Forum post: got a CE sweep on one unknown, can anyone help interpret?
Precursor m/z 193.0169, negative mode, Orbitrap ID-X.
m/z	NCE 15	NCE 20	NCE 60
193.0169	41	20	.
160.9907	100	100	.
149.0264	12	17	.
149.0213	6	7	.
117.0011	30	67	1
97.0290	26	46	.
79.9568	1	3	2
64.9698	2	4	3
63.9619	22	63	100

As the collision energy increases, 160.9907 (C5H5O4S-) gives way to 63.9619 (O2S-) as the dominant ion.
Adduct: [M-H]-
Formula: C6H10O5S
Smiles: COC1(C(=O)O)CCS(=O)(=O)C1
